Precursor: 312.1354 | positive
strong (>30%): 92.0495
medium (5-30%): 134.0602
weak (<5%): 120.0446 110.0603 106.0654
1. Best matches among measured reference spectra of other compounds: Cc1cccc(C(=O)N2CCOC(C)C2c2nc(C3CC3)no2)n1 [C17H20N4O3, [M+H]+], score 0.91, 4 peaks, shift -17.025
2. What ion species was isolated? [M+H]+
3. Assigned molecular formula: C17H17N3O3
4. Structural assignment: CNC(=O)C1CN(C(=O)c2cccc(C)n2)c2ccccc2O1
5. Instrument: Bruker timsTOF Pro 2
6. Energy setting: 40 eV
7. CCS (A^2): 165.4
